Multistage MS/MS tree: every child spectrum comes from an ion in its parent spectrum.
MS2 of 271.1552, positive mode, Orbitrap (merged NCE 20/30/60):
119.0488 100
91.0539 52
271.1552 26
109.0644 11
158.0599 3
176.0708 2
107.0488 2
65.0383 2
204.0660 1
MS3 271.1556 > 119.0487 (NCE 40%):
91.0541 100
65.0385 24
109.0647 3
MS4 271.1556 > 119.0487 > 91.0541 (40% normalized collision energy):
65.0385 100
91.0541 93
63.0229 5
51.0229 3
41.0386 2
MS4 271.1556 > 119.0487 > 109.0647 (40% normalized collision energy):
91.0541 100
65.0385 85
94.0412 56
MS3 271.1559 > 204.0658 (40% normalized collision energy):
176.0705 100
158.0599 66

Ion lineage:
C15H19N4O+ -(C7H12N4)-> C8H7O+ -(CO)-> C7H7+
ADDUCT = [M+H]+
FORMULA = C15H18N4O
SMILES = Cc1nc(C2CCN(C(=O)c3ccccc3C)C2)n[nH]1
